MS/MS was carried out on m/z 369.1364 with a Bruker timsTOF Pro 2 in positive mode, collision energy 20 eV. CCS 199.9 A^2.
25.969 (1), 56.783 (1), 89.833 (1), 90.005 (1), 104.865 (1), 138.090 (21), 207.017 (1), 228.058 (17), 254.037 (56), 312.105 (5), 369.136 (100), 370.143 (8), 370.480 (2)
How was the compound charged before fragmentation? [M+Na]+. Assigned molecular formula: C17H22N4O2S. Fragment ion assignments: 254.037 C11H9N3NaOS+; 228.058 C10H11N3NaS+. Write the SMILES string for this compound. Cc1cc(C)cc(-c2nnc(NC(=O)NCC3CCC(O)C3)s2)c1.
